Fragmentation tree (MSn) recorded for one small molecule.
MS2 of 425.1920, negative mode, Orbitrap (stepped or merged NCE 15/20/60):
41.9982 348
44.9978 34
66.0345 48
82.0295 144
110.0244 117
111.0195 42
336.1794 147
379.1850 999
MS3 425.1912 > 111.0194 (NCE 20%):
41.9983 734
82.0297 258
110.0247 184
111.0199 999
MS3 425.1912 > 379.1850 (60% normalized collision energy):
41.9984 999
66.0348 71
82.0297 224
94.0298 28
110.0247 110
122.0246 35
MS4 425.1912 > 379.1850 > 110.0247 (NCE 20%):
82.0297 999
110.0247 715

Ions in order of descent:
C20H29N2O8- -(C16H26O6)-> C4H3N2O2-
C20H29N2O8- -(CH2O2)-> C19H27N2O6- -(C14H23NO4)-> C5H4NO2-
{"adduct": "[M+HCOO]-", "formula": "C19H28N2O6", "class": "Nucleosides, nucleotides, and analogues > Pyrimidine nucleosides", "smiles": "CC(C)=CCCC(C)=CCOCC1OC(n2ccc(=O)[nH]c2=O)C(O)C1O", "name": "Simamycin"}
